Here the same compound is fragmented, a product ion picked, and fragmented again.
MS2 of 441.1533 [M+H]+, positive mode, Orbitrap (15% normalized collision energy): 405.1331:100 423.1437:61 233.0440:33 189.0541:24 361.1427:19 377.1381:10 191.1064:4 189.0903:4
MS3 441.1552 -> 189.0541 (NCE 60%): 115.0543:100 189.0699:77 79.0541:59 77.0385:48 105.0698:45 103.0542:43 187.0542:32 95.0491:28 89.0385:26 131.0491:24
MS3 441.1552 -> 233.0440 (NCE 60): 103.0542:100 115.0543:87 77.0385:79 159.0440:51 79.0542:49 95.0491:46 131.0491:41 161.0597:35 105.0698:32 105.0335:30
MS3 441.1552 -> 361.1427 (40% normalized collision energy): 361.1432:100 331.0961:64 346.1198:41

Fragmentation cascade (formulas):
C24H25O8+ -(C13H16O5)-> C11H9O3+
C24H25O8+ -(C12H16O3)-> C12H9O5+
C24H25O8+ -(CH4O4)-> C23H21O4+
Q: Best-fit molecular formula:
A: C24H24O8
Q: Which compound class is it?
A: Depsides and depsidones
Q: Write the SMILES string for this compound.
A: CC=C(C)c1cc(OC)c(C)c2c1Oc1c(CO)c(O)cc(C(C)=CC(=O)O)c1C(=O)O2
Q: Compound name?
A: Auranticin A
Q: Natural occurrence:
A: Pycnidiophora aurantiaca
